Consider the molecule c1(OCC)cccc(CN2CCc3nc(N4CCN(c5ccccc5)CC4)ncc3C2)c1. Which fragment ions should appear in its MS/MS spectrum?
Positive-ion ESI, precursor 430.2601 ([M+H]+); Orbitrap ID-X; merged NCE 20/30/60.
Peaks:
BEGIN PEAKS
79.0539;5.8
91.0539;4.9
107.0489;8.6
120.0806;5.9
134.0599;14.9
135.0803;35.4
144.0808;6.0
148.0868;40.0
162.1027;16.1
267.1603;100.0
281.1762;14.9
430.2598;88.5
END PEAKS
